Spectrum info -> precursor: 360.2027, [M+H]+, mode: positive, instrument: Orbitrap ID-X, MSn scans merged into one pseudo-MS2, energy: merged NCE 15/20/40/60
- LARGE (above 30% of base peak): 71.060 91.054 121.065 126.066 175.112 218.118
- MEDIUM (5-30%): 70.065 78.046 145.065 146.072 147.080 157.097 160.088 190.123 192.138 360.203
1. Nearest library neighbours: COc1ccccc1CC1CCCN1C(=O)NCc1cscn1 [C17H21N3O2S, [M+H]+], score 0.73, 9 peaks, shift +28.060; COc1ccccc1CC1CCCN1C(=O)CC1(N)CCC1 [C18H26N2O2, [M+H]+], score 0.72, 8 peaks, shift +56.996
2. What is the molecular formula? C18H25N5O3
3. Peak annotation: 218.118 C13H16NO2+, 192.138 C12H18NO+, 175.112 C12H15O+, 160.088 C11H12O+, 126.066 C5H8N3O+, 121.065 C8H9O+, 91.054 C7H7+, 71.060 C3H7N2+
4. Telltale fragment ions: 91.054 = benzyl/tropylium
5. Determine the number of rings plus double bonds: 9
6. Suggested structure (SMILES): COc1cccc(C2CCN(C(=O)NCc3nc(N(C)C)no3)CC2)c1
